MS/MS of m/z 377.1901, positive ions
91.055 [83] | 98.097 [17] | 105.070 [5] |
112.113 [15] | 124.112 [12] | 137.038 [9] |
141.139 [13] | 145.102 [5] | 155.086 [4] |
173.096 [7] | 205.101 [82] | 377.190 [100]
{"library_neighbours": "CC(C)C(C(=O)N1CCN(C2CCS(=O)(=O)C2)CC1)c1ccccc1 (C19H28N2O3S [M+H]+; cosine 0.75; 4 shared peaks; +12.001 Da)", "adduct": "[M+H]+", "formula": "C20H28N2O3S", "diagnostic_ions": "91.055 = benzyl/tropylium", "smiles": "O=C(CC1CC(c2ccccc2)C1)N1CC(S(=O)(=O)NC2CCCC2)C1", "instrument": "Bruker timsTOF Pro 2", "collision_energy": "20/40/60 eV combined", "ccs": "197.4"}
